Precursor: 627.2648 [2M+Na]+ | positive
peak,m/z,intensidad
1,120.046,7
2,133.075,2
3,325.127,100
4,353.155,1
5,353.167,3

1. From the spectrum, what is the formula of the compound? C15H18N4O3
2. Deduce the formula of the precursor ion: C30H36N8NaO6+
3. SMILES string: COC1CC(c2nc(C)no2)N(C(=O)c2ccc(C)nc2)C1
4. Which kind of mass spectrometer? Bruker timsTOF Pro 2
5. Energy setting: 60 eV
6. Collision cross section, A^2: 245.6
